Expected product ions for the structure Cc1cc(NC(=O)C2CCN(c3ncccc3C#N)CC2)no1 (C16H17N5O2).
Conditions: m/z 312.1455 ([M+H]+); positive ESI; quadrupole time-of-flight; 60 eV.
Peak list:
Mass,I
78.034,163
103.029,586
105.045,475
120.056,77
132.056,999
144.059,127
158.072,458
168.069,151
169.076,139
170.073,163
184.088,102
